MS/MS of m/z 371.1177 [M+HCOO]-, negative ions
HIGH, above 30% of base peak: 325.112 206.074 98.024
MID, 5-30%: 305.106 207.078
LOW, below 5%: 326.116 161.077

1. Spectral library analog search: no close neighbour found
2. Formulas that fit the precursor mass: C16H20ClFN2O2 (-0.7 ppm), C17H18N4OS (-1.9 ppm), C18H19N2O2P (+3.3 ppm); 54 CHNOPSFCl formulas within 10 ppm
3. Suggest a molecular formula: C16H20ClFN2O2
4. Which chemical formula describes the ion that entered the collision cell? C17H21ClFN2O4-
5. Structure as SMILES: CC(=O)NCC(=O)NCC1(c2cccc(Cl)c2F)CCCC1
6. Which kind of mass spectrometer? Bruker timsTOF Pro 2
7. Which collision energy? stepped 20/40/60 eV
8. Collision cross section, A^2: 179.5
